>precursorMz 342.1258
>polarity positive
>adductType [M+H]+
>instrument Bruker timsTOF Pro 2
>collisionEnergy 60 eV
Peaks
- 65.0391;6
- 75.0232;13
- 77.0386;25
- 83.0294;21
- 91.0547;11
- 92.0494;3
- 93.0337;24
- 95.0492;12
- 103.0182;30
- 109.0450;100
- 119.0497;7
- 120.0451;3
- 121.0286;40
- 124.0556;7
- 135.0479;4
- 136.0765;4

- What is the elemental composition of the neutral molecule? C18H16FN3O3
- What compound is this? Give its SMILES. CC(Oc1ccc(C(N)=O)cc1)c1nc(Cc2ccc(F)cc2)no1
